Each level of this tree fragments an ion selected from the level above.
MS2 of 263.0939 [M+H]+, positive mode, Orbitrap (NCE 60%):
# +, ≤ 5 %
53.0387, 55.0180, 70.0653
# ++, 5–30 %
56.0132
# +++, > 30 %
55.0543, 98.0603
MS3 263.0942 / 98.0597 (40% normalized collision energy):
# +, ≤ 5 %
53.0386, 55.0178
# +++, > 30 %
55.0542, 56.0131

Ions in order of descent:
C12H12FN4O2+, minus C7H4FN3O gives C5H8NO+
Question: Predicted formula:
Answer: C12H11FN4O2
Question: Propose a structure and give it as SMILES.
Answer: O=C(c1nnc(-c2ccc(F)cn2)o1)N1CCCC1
